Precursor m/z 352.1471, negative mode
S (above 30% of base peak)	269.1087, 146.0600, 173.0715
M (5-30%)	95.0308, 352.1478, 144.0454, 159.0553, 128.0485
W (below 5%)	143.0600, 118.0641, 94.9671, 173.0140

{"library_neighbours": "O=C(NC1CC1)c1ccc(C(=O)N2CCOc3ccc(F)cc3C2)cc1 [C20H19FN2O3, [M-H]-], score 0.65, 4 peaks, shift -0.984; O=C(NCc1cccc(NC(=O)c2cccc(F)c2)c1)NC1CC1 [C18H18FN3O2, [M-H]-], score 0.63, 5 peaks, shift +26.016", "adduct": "[M-H]-", "formula": "C20H20FN3O2", "fragments": "173.0715 C10H9N2O-; 159.0553 C9H7N2O-; 146.0600 C9H8NO-; 144.0454 C9H6NO-; 143.0600 C9H7N2-; 95.0308 C6H4F-", "rdbe": "12", "smiles": "O=C1CCc2ccc(NC(C(=O)NC3CC3)c3ccc(F)cc3)cc2N1", "instrument": "Bruker timsTOF Pro 2", "collision_energy": "stepped 20/40/60 eV", "ccs": "198.8"}
